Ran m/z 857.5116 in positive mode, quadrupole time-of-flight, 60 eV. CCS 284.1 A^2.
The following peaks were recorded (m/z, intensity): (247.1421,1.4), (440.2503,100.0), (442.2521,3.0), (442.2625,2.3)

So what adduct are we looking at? [2M+Na]+. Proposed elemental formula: C21H34F3N3O2. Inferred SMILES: CCC(CC)C(=O)N1CCC(NC(=O)NC23CCC(C(F)(F)F)(CC2)CC3)CC1.
